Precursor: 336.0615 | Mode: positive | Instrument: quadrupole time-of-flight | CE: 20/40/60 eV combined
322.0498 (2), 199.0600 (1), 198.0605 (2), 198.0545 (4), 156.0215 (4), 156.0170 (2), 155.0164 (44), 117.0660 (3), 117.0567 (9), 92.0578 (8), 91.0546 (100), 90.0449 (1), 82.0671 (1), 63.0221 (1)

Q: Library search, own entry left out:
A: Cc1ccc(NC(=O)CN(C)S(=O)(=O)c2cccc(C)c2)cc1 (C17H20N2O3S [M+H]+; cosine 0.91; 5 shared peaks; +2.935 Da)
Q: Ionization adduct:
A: [M+H]+
Q: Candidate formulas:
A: C8H19FN3O4PS2 (+1.1 ppm), C18H13N3S2 (-2.6 ppm), C12H12F3N3O3S (-2.8 ppm), C12H10ClF4N5 (-5.6 ppm); 95 CHNOPSFCl formulas within 10 ppm
Q: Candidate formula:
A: C12H12F3N3O3S
Q: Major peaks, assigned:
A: 155.0164 C7H7O2S+, 91.0546 C7H7+
Q: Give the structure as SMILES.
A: c1(C)ccc(S(=O)(=O)NC(C)c2nc(C(F)(F)F)no2)cc1
